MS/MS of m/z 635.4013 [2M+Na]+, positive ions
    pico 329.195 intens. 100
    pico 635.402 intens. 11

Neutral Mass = 306.2056
Formula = C16H26N4O2
Instrument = Bruker timsTOF Pro 2
Collision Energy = 20 eV
Ccs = 251.0
